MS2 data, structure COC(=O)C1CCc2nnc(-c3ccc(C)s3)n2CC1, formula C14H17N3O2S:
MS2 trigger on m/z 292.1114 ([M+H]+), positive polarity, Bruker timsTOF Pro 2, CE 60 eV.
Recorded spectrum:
92.050 49; 97.011 122 C5H5S+; 112.022 62; 122.006 62; 123.014 36; 123.027 56; 124.022 999; 138.025 32; 139.033 54; 150.038 40; 178.044 69 C8H8N3S+; 179.051 94; 192.060 128 C9H10N3S+; 204.059 32 C10H10N3S+; 216.060 185 C11H10N3S+; 232.091 56 C12H14N3S+
